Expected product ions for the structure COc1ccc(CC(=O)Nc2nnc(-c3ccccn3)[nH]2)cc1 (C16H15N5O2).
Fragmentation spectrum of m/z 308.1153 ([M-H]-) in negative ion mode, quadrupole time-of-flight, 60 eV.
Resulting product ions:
160.0625 (1.00) 186.0419 (0.29) 186.0484 (0.11) 132.0206 (0.11) 132.0237 (0.07) 103.0290 (0.05) 106.0442 (0.03) 161.0574 (0.03) 106.0422 (0.02) 170.0461 (0.02)
